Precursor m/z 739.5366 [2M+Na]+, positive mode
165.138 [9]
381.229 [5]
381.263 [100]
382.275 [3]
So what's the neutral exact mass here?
358.2733
Which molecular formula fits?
C21H34N4O
Fragmentation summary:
381.263 C21H34N4NaO+
Identify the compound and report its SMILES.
CCN(C)CC1CCN(C(=O)NCc2ccccc2N2CCCCC2)C1
Which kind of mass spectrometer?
Bruker timsTOF Pro 2
Energy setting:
40 eV
Collision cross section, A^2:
278.4
